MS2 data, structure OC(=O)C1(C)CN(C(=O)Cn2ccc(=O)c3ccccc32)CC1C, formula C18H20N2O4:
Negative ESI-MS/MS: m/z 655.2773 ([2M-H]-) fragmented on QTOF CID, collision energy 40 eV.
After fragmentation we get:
| m/z | rel. int. | ion |
|---|---|---|
| 327.134 | 100 | C18H19N2O4- |
| 297.126 | 2 | C17H17N2O3- |
| 283.145 | 28 | C17H19N2O2- |
| 158.061 | 4 | C10H8NO- |
CCS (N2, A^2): 250.3
